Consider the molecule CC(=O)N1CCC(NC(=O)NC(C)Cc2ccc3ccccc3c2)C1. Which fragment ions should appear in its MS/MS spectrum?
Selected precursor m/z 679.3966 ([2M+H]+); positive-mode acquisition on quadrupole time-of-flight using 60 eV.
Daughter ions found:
70.065:57[C4H8N+] 87.092:86[C4H11N2+] 112.078:29 129.103:999[C6H13N2O+] 141.070:26[C11H9+] 169.103:93[C13H13+]
CCS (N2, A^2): 248.2
